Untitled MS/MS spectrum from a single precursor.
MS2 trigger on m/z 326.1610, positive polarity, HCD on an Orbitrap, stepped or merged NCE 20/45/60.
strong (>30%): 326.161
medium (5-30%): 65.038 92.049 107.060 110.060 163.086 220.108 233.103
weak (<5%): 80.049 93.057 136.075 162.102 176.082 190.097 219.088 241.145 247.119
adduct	[M+H]+
formula	C17H19N5O2
smiles	c12c(NCc3ccccn3)c(CC)cnc1n(C)c(=O)n(C)c2=O
